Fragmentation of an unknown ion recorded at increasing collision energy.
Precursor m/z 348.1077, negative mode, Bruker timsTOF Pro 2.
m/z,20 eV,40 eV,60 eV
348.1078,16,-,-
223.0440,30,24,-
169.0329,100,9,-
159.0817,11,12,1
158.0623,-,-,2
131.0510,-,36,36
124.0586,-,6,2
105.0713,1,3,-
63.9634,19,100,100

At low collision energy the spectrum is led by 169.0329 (C8H9O2S-); at high energy, 63.9634 (O2S-) takes over.
{"adduct": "[M-H]-", "fragments": "223.0440 C11H11O3S-, 169.0329 C8H9O2S-, 63.9634 O2S-", "formula": "C18H20FNO3S", "smiles": "C(CC(=O)Nc1cc(C)ccc1F)S(=O)(=O)Cc1cccc(C)c1"}
